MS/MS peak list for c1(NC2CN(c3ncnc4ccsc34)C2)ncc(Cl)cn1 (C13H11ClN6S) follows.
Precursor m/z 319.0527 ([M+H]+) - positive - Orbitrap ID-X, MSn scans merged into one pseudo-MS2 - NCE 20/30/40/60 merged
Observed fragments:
big peaks (>30%): [168.032 [C7H7ClN3+] / 190.043 [C9H8N3S+] / 319.053 [C13H12ClN6S+]]
mid-size peaks (5-30%): [56.049 [C3H6N+] / 64.018 [C4H2N+] / 85.979 / 124.009 / 131.001 / 135.001 [C6H3N2S+] / 140.001 [C5H3ClN3+] / 154.017 [C6H5ClN3+] / 164.028 [C7H6N3S+] / 166.043 [C7H8N3S+]]
small peaks (<5%): [75.995 / 107.990 / 136.009 [C6H4N2S+] / 137.017 [C6H5N2S+] / 142.017 [C5H5ClN3+] / 152.028 [C6H6N3S+] / 163.032 [C8H7N2S+]]
